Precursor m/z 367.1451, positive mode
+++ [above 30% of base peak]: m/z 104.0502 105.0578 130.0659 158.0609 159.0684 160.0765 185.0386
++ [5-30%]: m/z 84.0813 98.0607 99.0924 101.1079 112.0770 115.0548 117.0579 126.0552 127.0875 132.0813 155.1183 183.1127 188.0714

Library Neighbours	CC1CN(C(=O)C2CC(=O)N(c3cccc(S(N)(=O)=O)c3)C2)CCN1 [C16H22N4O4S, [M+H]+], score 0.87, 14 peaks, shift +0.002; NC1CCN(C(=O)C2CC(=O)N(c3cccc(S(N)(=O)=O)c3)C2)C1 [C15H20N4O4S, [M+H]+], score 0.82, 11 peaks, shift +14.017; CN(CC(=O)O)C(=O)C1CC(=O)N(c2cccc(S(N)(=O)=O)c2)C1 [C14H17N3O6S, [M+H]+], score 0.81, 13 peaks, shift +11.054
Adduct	[M+H]+
Neutral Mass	366.1362
Candidate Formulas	C14H25ClFN4O2P (-2.6 ppm), C16H28ClFN2S2 (+3.2 ppm), C16H22N4O4S (+4.5 ppm), C15H24ClFN2O5 (+5.6 ppm), C10H25Cl2FN6O3 (+7.9 ppm); 94 CHNOPSFCl formulas within 10 ppm
Formula	C16H22N4O4S
Smiles	CC1CNCCN1C(=O)C1CC(=O)N(c2cccc(S(N)(=O)=O)c2)C1
Instrument	Bruker timsTOF Pro 2
Collision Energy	60 eV
Ccs	202.2
